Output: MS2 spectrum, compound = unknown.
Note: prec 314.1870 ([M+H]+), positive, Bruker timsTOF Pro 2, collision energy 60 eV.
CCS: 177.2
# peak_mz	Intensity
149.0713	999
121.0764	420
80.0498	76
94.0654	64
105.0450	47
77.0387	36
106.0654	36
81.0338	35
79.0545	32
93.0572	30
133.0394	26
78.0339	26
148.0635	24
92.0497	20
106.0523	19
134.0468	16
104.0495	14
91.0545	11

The [M+H]+ assignment implies a neutral mass of 314.1870 - 1.0073 = 313.1797 Da.
Within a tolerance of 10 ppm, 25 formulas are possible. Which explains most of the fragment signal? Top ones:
C15H24FN3O3 -1.4 ppm, 97%
C18H23N3O2 +2.2 ppm, 97%
C11H20FN9O +7.1 ppm, 99%
C15H27N3O2S -8.5 ppm, 97%
C13H21F2N7 -9.3 ppm, 44%
Candidate C18H23N3O2 preferred (+2.2 ppm, RDBE 9); candidates such as C11H20FN9O achieve the same coverage only with more heteroatom kinds.
MS2 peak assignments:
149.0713 C8H9N2O+, loss of C10H15NO
121.0764 C7H9N2+, loss of C11H15NO2
106.0654 C7H8N+, loss of C11H16N2O2
105.0450 C6H5N2+, loss of C12H19NO2
94.0654 C6H8N+, loss of C12H16N2O2
80.0498 C5H6N+, loss of C13H18N2O2
77.0387 C6H5+, loss of C12H19N3O2
Candidate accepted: Cc1ccc(NC(=O)N2CCCCCC2c2ccco2)c(C)n1, C18H23N3O2.
Heads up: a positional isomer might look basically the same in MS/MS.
